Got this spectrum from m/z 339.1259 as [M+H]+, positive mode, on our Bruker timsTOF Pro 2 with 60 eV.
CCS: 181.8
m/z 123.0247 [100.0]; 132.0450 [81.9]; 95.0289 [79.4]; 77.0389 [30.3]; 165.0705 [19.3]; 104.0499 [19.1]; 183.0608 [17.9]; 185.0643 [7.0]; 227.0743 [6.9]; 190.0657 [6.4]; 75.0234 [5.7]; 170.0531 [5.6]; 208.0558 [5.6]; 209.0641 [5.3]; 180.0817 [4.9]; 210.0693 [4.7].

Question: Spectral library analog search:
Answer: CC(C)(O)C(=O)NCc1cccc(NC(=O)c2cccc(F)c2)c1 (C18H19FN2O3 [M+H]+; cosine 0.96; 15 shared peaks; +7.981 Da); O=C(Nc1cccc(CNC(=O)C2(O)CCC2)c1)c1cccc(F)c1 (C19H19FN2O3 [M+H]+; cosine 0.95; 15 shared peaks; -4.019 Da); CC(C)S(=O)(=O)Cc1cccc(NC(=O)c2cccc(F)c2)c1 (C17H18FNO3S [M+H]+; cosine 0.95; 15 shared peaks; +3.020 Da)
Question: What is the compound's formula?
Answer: C18H15FN4O2
Question: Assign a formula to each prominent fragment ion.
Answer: 185.0643 C12H8FN+; 123.0247 C7H4FO+; 104.0499 C7H6N+; 95.0289 C6H4F+; 77.0389 C6H5+
Question: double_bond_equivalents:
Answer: 13
Question: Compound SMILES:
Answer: O=C(NCc1cccc(NC(=O)c2cccc(F)c2)c1)c1cn[nH]c1
